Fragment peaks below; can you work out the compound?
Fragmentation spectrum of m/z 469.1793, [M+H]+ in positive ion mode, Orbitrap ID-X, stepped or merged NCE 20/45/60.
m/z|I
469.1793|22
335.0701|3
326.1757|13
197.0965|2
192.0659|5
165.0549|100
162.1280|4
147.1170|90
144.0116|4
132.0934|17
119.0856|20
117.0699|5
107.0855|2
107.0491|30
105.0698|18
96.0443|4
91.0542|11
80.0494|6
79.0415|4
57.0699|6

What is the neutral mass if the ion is [M+H]+? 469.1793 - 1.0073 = 468.1720 Da.
145 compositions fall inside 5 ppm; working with C25H28N2O5S (+0.3 ppm; RDBE 13).
With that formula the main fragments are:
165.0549 C9H9O3+, loss of C16H20N2O2S
147.1170 C11H15+, loss of C14H14N2O5S
119.0856 C9H11+, loss of C16H18N2O5S
107.0491 C7H7O+, loss of C18H22N2O4S
105.0698 C8H9+, loss of C17H20N2O5S
Class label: Phenoxyacetic acid derivatives
This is Evatanepag (C25H28N2O5S): CC(C)(C)c1ccc(CN(Cc2cccc(OCC(=O)O)c2)S(=O)(=O)c2cccnc2)cc1
